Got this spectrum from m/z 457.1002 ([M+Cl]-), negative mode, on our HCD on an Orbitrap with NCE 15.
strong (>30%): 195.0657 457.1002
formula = C19H22N2O9
class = Nucleosides, nucleotides, and analogues > Pyrimidine nucleosides
np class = Carbohydrates > Nucleosides
name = kipukasin E
smiles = COc1cc(C)c(C(=O)OC2C(O)C(CO)OC2n2ccc(=O)[nH]c2=O)c(OC)c1
reported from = Aspergillus versicolor
